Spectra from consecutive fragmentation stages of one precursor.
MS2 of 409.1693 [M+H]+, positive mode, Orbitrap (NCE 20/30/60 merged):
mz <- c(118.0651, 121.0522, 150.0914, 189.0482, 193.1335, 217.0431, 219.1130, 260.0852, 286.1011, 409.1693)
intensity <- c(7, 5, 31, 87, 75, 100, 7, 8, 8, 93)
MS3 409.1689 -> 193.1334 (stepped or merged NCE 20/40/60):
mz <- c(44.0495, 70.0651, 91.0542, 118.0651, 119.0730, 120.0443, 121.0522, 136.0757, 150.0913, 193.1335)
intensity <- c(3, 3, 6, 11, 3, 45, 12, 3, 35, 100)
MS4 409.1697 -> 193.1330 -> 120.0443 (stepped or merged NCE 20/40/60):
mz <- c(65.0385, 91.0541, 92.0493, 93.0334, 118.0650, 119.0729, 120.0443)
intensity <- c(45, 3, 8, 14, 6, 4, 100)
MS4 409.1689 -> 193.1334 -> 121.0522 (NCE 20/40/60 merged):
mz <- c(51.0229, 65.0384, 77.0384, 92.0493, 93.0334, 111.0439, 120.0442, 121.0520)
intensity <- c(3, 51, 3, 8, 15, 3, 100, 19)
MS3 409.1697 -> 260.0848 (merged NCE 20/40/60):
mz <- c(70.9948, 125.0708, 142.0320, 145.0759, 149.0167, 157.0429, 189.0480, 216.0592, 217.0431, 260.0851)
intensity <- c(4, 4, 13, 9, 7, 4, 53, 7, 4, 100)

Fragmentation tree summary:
C22H25N4O2S+ -(C11H8N2OS)-> C11H17N2O+ -(C4H11N)-> C7H6NO+
C22H25N4O2S+ -(C11H8N2OS)-> C11H17N2O+ -(C4H10N)-> C7H7NO+
C22H25N4O2S+ -(C9H11NO)-> C13H14N3OS+
1. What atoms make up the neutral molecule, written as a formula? C22H24N4O2S
2. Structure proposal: c1sc(Nc2ccccc2)nc1CC(=O)N1CCN(c2ccccc2OC)CC1
